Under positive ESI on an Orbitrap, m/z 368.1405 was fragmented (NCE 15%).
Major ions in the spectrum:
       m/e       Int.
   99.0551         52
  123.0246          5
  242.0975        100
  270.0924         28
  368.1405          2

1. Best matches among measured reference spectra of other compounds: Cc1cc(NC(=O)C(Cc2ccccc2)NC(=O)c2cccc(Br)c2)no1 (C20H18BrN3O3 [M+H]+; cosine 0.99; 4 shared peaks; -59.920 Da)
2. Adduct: [M+H]+
3. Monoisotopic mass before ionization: 367.1332
4. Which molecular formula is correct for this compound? C20H18FN3O3
5. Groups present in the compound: amide; benzene ring; aryl fluoride
6. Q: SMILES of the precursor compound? c1ccc(CC(NC(=O)c2cccc(F)c2)C(=O)Nc2cc(C)on2)cc1
